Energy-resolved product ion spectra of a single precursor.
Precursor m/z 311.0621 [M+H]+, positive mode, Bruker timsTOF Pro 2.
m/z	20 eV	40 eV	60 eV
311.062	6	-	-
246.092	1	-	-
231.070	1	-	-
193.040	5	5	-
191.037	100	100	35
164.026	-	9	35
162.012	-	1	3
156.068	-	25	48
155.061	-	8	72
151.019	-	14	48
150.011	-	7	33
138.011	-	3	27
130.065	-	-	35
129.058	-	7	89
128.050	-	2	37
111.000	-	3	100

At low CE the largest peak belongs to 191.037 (C10H8ClN2+); by high CE, 111.000 (C6H4Cl+) is largest.
Annotate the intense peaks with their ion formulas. 191.037 C10H8ClN2+; 156.068 C10H8N2+; 155.061 C10H7N2+; 128.050 C9H6N+; 111.000 C6H4Cl+. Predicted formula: C14H15ClN2O2S. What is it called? 1-(4-chlorophenyl)-3-(cyclopropylmethanesulfonylmethyl)-1H-pyrazole. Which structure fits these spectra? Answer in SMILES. O=S(=O)(Cc1ccn(-c2ccc(Cl)cc2)n1)CC1CC1.
